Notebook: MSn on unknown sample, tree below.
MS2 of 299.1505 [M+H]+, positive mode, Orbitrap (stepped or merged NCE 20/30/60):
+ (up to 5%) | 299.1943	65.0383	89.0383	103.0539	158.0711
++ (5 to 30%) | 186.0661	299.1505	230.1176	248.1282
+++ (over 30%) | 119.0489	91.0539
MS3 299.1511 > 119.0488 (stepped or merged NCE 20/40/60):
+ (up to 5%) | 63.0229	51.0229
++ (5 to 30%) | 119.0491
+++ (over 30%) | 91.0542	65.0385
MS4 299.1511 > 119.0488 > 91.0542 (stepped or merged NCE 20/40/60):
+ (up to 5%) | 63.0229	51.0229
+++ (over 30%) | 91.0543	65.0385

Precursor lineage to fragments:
C16H19N4O2+ -(C8H12N4O)-> C8H7O+ -(CO)-> C7H7+
Based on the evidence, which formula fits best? C16H18N4O2
2D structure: O=C(c1cccc(Cn2ccnn2)c1)N1CC2COCC2C1
